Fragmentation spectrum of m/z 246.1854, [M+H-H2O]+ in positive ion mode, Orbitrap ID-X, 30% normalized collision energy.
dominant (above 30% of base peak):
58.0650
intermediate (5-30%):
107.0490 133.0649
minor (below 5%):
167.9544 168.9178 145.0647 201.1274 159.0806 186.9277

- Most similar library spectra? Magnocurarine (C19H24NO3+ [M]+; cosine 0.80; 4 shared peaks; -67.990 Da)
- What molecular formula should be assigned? C16H25NO2
- Assigned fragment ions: 133.0649 C9H9O+, 107.0490 C7H7O+, 58.0650 C3H8N+
- Marker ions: 58.0650 = dimethyliminium
- Which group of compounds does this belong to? Organic oxygen compounds > Organooxygen compounds > Alcohols and polyols
- Write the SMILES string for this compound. CN(C)CC(c1ccc(O)cc1)C1(O)CCCCC1
- State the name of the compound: Desvenlafaxine
